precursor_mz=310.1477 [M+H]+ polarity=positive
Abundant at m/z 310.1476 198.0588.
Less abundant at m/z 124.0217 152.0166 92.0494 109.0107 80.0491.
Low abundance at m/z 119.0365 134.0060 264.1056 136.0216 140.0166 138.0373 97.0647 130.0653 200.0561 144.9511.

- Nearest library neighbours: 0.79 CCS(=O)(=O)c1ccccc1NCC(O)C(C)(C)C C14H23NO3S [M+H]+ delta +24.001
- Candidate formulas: C16H23NO3S (+1.8 ppm), C14H25F2NS2 (+2.5 ppm), C15H26Cl2FN (-7.1 ppm), C13H27NO3S2 (-9.1 ppm), C14H22F3NOS (+9.7 ppm); 26 CHNOPSFCl formulas within 10 ppm
- Deduce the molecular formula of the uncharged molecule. C16H23NO3S
- Formula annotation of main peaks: 198.0588 C9H12NO2S+, 152.0166 C7H6NOS+, 124.0217 C6H6NS+
- Connectivity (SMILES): CCS(=O)(=O)c1ccccc1N1CCC2OCCCC2C1
- What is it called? 6-[2-(ethanesulfonyl)phenyl]-octahydro-2H-pyrano[3,2-c]pyridine
- MS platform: Bruker timsTOF Pro 2
- CE: stepped 20/40/60 eV
- Collision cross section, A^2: 168.5
